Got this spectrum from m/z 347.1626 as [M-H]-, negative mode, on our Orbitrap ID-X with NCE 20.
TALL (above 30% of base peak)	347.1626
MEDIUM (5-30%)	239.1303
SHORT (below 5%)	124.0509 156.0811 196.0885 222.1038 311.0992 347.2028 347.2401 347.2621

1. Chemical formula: C16H21FN6O2
2. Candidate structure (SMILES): CC(C)c1nc(N2CCN(C(=O)Cn3cccn3)CC2)[nH]c(=O)c1F
